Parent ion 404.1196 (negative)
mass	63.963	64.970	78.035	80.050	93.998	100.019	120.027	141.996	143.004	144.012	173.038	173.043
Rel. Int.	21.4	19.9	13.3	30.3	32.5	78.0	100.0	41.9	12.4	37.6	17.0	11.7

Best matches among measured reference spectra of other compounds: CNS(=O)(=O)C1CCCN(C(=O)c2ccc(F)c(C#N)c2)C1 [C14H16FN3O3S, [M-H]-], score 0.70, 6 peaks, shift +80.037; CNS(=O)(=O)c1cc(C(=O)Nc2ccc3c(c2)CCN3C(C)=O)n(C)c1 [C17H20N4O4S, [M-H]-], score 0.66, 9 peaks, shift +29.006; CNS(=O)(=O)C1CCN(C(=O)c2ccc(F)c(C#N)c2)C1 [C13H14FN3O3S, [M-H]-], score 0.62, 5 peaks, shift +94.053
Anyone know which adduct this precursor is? [M-H]-
Formula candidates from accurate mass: C18H20FN5O3S (-0.5 ppm), C13H21ClFN9OS (+1.6 ppm), C10H25Cl2N9O2S (+9.8 ppm); 152 CHNOPSFCl formulas within 10 ppm
Elemental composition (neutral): C18H20FN5O3S
Which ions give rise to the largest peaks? 141.996 C5H4NO2S-; 120.027 C7H3FN-; 100.019 C7H2N-
Structure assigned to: N-[(3-fluorophenyl)(1-methyl-1H-imidazol-2-yl)methyl]-1-methyl-4-(methylsulfamoyl)-1H-pyrrole-2-carboxamide
Candidate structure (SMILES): CNS(=O)(=O)c1cc(C(=O)NC(c2cccc(F)c2)c2nccn2C)n(C)c1
Which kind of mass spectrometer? Bruker timsTOF Pro 2
Collision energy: 60 eV
Collision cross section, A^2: 199.0
